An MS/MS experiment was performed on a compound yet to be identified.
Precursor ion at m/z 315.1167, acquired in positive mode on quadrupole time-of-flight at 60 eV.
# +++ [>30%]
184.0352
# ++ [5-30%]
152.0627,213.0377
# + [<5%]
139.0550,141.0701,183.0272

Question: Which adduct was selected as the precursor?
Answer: [M+H]+
Question: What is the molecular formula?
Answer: C17H18N2O2S
Question: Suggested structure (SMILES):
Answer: NC(=O)CCCNC(=O)c1ccccc1Sc1ccccc1
